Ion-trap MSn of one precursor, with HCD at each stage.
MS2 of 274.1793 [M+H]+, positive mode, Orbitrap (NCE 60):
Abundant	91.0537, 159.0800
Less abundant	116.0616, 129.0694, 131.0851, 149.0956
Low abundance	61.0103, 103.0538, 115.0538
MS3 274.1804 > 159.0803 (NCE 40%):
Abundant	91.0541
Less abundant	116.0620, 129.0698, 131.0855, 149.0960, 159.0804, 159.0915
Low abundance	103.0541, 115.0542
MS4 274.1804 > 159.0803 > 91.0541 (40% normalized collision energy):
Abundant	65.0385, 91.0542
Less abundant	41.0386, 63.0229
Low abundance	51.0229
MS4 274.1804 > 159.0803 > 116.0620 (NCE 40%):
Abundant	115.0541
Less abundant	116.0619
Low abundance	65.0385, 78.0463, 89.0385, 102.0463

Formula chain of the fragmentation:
C17H24NO2+ -(C6H13NO)-> C11H11O+ -(C4H4O)-> C7H7+
C17H24NO2+ -(C6H13NO)-> C11H11O+ -(C2H3O)-> C9H8+
Question: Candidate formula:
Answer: C17H23NO2
Question: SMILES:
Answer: CC1(O)CCCN(C(=O)c2ccc3c(c2)CCCC3)C1
